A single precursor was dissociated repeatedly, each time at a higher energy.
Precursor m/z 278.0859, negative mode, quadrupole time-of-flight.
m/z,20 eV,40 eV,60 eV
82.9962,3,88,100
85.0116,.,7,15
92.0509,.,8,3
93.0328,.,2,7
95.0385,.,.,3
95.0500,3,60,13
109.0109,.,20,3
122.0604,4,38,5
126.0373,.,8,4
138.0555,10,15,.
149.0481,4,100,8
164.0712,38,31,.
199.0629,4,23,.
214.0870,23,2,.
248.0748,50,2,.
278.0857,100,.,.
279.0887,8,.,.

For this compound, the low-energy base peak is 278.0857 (C14H16NO3S-) and the high-energy base peak is 82.9962 (C4H3S-).
Adduct: [M-H]-
Fragments: 248.0748 C13H14NO2S-; 164.0712 C9H10NO2-; 149.0481 C8H7NO2-; 138.0555 C7H8NO2-; 122.0604 C7H8NO-; 109.0109 C6H5S-; 95.0500 C6H7O-; 85.0116 C4H5S-
Formula: C14H17NO3S
Smiles: Cc1cc(C(=O)NC(CCO)c2cccs2)c(C)o1
